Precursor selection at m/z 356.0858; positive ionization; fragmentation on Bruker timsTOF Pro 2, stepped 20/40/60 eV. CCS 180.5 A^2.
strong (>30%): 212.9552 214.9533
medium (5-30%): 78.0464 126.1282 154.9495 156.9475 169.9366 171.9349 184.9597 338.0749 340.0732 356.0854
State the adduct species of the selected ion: [M+H]+
What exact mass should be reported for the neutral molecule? 355.0783
Elemental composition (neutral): C16H22BrNO3
Which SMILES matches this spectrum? COc1ccc(C(=O)NCC(O)C2CCCCC2)cc1Br
Molecule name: 3-bromo-N-(2-cyclohexyl-2-hydroxyethyl)-4-methoxybenzamide
